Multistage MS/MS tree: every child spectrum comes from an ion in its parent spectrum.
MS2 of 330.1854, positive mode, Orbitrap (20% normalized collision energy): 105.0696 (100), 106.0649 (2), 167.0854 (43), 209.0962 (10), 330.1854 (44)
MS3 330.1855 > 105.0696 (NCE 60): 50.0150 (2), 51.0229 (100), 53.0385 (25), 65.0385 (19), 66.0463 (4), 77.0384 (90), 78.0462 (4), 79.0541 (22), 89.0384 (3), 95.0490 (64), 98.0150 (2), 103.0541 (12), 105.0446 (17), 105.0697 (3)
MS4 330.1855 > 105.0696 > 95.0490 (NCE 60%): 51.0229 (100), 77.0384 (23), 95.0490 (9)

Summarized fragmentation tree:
C23H24NO+ -(C15H15NO)-> C8H9+
State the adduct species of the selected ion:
[M+H]+
So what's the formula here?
C23H23NO
Putative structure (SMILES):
Cc1ccc(CNC(=O)CC(c2ccccc2)c2ccccc2)cc1
